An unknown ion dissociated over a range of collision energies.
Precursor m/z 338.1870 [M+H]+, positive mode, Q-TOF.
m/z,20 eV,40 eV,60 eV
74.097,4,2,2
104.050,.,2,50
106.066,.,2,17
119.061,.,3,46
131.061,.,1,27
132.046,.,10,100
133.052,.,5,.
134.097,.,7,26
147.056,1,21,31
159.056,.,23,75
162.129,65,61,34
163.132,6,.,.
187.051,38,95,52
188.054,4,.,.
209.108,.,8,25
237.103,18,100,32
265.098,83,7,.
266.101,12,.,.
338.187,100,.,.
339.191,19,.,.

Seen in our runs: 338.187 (C20H24N3O2+) tops the low-energy scan, 132.046 (C8H6NO+) tops the high-energy scan.
Determine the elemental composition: C20H23N3O2. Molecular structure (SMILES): CCN(CC)C(C(=O)Nc1ccc2c(c1)CC(=O)N2)c1ccccc1.
